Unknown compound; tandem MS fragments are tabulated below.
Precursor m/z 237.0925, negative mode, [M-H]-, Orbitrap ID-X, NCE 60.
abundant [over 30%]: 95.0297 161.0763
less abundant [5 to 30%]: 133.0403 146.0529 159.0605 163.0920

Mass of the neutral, [M-H]- basis: 237.0925 + 1.0073 = 238.0998 Da
Mass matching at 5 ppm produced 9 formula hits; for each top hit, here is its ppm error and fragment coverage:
C7H16FN4O2P +1.2 ppm, 82%
C11H17F3S -2.2 ppm, 23%
C13H15FO3 -3.1 ppm, 91%
C6H12F2N6O2 +3.3 ppm, 91%
Parsimony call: C13H15FO3 (-3.1 ppm, RDBE 6) beats C6H12F2N6O2, which covers the fragments equally but needs more heteroatom kinds.
Sub-formulas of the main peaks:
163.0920 C11H12F-, loss of C2H2O3
161.0763 C11H10F-, loss of C2H4O3
159.0605 C11H8F-, loss of C2H6O3
146.0529 C10H7F-, loss of C3H7O3
95.0297 C6H4F-, loss of C7H10O3
Fragment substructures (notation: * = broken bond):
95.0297 *c1ccc(F)cc1
Match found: C13H15FO3 / C1COCCC1(Cc1ccc(F)cc1)C(=O)O
